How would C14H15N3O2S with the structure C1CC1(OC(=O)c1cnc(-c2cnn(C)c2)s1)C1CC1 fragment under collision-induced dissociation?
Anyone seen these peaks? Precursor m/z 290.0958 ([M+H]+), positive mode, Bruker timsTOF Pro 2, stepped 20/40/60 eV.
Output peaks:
290.096 (40), 212.031 (6), 210.034 (100), 195.010 (3), 183.023 (6), 169.007 (13), 166.044 (5), 153.996 (4), 141.996 (10), 125.017 (9), 110.006 (3), 98.006 (8)
